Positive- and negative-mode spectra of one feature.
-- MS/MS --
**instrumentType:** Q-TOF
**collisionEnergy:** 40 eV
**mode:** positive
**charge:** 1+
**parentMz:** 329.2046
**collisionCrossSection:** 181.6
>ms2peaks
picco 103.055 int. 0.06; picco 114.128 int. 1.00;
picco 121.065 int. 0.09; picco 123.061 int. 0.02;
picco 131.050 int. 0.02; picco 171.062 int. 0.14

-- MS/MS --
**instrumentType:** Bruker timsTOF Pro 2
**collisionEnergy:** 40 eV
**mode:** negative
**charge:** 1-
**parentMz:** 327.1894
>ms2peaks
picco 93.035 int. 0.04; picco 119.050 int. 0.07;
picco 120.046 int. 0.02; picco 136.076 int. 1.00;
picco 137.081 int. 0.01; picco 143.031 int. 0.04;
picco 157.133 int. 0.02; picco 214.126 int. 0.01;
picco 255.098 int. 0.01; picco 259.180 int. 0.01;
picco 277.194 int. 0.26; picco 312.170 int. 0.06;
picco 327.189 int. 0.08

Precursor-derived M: 328.1973 from 329.2046 as [M+H]+, 328.1967 from 327.1894 as [M-H]-.
FORMULA	C17H26F2N2O2
FRAGMENTS	from the [M+H]+ precursor, 171.062 C9H9F2O+; 114.128 C7H16N+
SMILES	c1cc(OC(F)F)cc(C(C)NC(=O)C(CC(C)(C)C)NC)c1
